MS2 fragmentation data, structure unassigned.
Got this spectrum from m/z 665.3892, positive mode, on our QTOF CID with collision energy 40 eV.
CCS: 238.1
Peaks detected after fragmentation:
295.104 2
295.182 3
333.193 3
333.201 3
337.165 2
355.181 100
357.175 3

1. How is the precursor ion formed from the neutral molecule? [2M+H]+
2. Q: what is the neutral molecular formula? C16H26F2N2O3
3. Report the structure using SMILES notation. NC(=O)CC1CCCN(C(=O)C(F)(F)C2(O)CCCCC2)CC1
